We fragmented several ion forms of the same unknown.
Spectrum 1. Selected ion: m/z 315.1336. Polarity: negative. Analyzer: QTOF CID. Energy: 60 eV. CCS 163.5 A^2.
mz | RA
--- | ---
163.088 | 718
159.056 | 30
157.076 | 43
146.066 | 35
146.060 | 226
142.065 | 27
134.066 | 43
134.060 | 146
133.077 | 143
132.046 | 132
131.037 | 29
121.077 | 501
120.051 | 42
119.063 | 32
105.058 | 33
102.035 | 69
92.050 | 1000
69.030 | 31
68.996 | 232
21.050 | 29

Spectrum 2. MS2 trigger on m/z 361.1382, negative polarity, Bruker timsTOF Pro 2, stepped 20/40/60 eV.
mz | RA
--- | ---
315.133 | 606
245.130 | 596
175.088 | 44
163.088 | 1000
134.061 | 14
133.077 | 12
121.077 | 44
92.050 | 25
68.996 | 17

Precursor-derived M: 316.1409 from 315.1336 as [M-H]-, 316.1400 from 361.1382 as [M+HCOO]-.
Top-ranked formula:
C15H19F3N2O2
Main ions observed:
from the [M+HCOO]- precursor, 315.133 C15H18F3N2O2-; 245.130 C14H17N2O2-; 175.088 C10H11N2O-; 163.088 C9H11N2O-; 121.077 C7H9N2-
Write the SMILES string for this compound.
CC(=O)Nc1ccccc1CN1CCC(O)(C(F)(F)F)CC1
Which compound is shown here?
N-(2-{[4-hydroxy-4-(trifluoromethyl)piperidin-1-yl]methyl}phenyl)acetamide
